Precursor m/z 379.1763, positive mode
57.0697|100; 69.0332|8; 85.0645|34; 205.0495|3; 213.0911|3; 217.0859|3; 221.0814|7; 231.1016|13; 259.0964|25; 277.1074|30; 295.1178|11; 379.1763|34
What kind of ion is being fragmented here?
[M+H]+
Molecule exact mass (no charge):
378.1679
What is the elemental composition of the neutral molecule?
C20H26O7
Peaks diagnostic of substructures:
57.0697 = butyl cation
What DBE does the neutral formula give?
8
Assigned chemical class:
Prenol lipids / Terpene lactones
NP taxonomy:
Terpenoids > Sesquiterpenoids > Germacrane sesquiterpenoids
Tentative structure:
C=C1C(=O)OC2C1CC(=O)C(C)C(O)(C(=O)C=CC)C2OC(=O)C(C)CC
Biological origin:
Ratibida columnifera
MS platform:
Orbitrap ID-X
Collision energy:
NCE 15
